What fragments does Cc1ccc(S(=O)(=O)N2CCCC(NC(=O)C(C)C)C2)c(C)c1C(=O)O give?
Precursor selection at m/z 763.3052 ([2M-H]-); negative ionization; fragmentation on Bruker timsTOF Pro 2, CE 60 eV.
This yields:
strong (>30%): 337.1593 [C17H25N2O3S-]
medium (5-30%): 169.0323 [C8H9O2S-] 169.1352 [C9H17N2O-] 184.0432 [C8H10NO2S-]
CCS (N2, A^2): 262.4
